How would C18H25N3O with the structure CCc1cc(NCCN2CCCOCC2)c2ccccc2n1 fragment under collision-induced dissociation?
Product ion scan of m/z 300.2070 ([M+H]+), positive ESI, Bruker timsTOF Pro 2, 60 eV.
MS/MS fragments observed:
84.081	25
86.097	36
100.076	82
128.108	33
142.066	31
143.073	41
156.081	38
157.087	36
169.076	48
170.084	25
171.103	74
183.092	41
184.100	100
185.107	89
199.124	27
